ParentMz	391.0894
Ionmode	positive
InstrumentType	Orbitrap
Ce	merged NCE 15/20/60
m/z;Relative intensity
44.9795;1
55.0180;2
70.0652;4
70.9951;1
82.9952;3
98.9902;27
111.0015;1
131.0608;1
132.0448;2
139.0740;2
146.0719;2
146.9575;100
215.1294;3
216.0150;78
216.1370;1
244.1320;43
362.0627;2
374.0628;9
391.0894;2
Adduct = [M+H]+
Formula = C17H18N4O3S2
Smiles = NCc1ccc(-c2noc(C3CCCN3S(=O)(=O)c3cccs3)n2)cc1
